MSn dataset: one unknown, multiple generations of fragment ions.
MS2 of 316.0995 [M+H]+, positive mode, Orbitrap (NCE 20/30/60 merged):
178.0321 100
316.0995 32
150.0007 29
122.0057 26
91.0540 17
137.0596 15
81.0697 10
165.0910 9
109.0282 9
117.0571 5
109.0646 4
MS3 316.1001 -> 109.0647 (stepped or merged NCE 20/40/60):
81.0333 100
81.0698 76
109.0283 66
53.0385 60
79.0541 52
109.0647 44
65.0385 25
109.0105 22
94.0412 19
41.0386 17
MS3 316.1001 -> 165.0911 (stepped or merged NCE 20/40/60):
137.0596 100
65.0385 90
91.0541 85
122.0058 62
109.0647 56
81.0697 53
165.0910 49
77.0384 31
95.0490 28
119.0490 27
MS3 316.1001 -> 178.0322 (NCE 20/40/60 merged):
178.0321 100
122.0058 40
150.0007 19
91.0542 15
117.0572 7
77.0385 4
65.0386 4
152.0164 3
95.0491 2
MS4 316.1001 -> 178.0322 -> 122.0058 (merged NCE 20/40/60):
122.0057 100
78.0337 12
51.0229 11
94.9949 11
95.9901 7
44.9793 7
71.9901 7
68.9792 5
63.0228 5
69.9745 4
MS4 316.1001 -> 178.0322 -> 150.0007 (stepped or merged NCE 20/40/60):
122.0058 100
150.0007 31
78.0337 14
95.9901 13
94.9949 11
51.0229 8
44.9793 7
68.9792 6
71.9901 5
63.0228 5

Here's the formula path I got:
C17H18NO3S+ -(C10H9NO2S)-> C7H9O+
C17H18NO3S+ -(C7H5NOS)-> C10H13O2+
C17H18NO3S+ -(C8H10O2)-> C9H8NOS+ -(C3H4O)-> C6H4NS+
C17H18NO3S+ -(C8H10O2)-> C9H8NOS+ -(C2H4)-> C7H4NOS+
{"formula": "C17H17NO3S", "smiles": "CCOc1ccc(OCCSc2nc3ccccc3o2)cc1", "name": "2-[2-(4-Ethoxy-phenoxy)-ethylsulfanyl]-benzooxazole"}
